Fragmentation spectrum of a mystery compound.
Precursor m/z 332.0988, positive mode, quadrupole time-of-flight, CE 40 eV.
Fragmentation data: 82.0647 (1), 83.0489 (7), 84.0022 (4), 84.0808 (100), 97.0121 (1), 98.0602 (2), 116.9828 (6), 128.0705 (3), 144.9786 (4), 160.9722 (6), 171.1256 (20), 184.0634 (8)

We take [M+H]+, so the intact neutral weighs 332.0988 - 1.0073 = 331.0915 Da.
Entry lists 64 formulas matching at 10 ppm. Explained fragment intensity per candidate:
C14H21NO4S2 +1.0 ppm, 99%
C13H19FN3O2PS -1.3 ppm, 94%
C10H17F3N3O4P +2.0 ppm, 99%
C11H22FNO5S2 -2.5 ppm, 96%
C11H19F2NO6S +4.3 ppm, 98%
Candidate C14H21NO4S2 preferred (+1.0 ppm, RDBE 5); candidates such as C10H17F3N3O4P achieve the same coverage only with more heteroatom kinds.
Fragment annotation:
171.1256 C9H17NO2+, loss of C5H5O2S2
160.9722 C5H5O2S2+, loss of C9H17NO2
116.9828 C4H5S2+, loss of C10H17NO4
84.0808 C5H10N+, loss of C9H12O4S2
83.0489 C5H7O+, loss of C9H15NO3S2
Assign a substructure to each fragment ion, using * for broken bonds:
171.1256 *N1CC(C)(C)OC2(CCOC2)C1
160.9722 *S(=O)(=O)c1sccc1C
83.0489 *CC1(*)CCOC1
Formula C14H21NO4S2 - structure Cc1ccsc1S(=O)(=O)N1CC(C)(C)OC2(CCOC2)C1.
